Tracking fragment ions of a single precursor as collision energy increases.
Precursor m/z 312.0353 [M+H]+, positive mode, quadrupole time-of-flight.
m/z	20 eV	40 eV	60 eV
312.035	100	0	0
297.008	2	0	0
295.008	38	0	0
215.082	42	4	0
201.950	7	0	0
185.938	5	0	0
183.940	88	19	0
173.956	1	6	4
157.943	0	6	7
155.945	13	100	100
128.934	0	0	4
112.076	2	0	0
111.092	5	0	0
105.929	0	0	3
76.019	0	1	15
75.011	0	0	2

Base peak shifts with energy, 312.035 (C12H15BrN3O2+) first, then 155.945 (C5H3BrN+) at the top of the ramp.
1. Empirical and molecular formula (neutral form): C12H14BrN3O2
2. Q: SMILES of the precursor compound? C1(C)CN(C(=O)c2ncccc2Br)CC1C(N)=O
